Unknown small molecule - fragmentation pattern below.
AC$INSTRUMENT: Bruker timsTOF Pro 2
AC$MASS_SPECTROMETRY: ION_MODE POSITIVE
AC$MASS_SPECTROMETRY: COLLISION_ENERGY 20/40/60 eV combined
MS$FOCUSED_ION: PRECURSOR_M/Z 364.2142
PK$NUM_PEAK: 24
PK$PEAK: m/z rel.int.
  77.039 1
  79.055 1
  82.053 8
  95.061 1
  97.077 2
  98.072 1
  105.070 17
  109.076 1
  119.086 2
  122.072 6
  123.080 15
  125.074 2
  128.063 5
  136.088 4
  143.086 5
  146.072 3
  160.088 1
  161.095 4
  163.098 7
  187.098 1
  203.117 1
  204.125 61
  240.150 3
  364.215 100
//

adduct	[M+H]+
formula	C21H25N5O
groups	amide; benzene ring; pyrazole; pyrimidine
smiles	Cc1ccc(CCCC(=O)Nc2cc(C)nn2-c2cc(C)nc(C)n2)cc1
name	N-[1-(2,6-dimethylpyrimidin-4-yl)-3-methyl-1H-pyrazol-5-yl]-4-(4-methylphenyl)butanamide
